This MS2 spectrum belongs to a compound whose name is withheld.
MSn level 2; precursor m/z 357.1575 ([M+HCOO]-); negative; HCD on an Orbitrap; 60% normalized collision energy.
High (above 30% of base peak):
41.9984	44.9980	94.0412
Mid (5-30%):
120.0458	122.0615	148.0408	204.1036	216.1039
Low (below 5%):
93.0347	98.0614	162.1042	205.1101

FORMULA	C17H20N4O2
SMILES	O=C(NCc1cccc(O)c1)C1CCN(c2cnccn2)CC1
